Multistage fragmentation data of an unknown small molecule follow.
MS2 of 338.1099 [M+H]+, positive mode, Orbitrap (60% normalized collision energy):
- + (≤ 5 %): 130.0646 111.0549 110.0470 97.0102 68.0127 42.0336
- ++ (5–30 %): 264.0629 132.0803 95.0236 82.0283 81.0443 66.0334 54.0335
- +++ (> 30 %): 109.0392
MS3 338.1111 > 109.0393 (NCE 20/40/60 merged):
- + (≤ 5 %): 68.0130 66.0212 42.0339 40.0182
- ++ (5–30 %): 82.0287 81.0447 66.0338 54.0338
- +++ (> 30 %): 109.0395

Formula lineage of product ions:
C16H15F3N3O2+ -(C11H10F3NO)-> C5H5N2O+
FORMULA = C16H14F3N3O2
SMILES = COc1nccc(C(=O)N2CCC(C(F)(F)F)c3ccccc32)n1
